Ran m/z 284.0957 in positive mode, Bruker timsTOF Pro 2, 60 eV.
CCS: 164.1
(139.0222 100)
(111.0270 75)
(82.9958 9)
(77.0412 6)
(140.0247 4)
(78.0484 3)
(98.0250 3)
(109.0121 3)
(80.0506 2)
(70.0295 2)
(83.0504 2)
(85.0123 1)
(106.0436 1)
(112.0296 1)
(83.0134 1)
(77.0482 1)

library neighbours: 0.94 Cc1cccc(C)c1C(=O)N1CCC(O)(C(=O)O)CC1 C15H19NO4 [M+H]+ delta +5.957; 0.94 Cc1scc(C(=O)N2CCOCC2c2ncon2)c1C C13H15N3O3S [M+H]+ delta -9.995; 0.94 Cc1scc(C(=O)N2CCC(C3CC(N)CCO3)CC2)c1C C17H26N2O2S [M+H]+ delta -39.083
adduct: [M+H]+
formula: C13H17NO4S
fragments: 139.0222 C7H7OS+, 111.0270 C6H7S+
rdbe: 6
groups: carboxylic acid, amide, alcohol, piperidine, thiophene
smiles: Cc1scc(C(=O)N2CCC(O)(C(=O)O)CC2)c1C
